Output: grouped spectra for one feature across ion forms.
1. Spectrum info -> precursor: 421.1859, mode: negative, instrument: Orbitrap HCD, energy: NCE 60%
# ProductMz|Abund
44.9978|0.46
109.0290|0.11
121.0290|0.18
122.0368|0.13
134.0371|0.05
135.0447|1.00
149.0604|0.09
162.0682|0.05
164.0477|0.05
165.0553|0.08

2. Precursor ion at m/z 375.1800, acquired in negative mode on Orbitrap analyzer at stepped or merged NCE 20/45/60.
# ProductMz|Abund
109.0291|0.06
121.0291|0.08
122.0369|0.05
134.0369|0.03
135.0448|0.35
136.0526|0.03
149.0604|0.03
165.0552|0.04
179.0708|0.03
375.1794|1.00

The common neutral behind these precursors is 376.1877 from 421.1859 as [M+HCOO]-; 376.1873 from 375.1800 as [M-H]-.
formula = C21H28O6
fragments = from the [M-H]- precursor, 165.0552 C9H9O3-, 135.0448 C8H7O2-, 122.0369 C7H6O2-, 121.0291 C7H5O2-, 109.0291 C6H5O2-
class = Diarylheptanoids / Linear diarylheptanoids
np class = Shikimates and Phenylpropanoids / Diarylheptanoids
smiles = COc1cc(CCC(O)CC(O)CCc2ccc(O)c(OC)c2)ccc1O
name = 1,7-bis(4-hydroxy-3-methoxyphenyl)heptane-3,5-diol
main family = Zingiberaceae
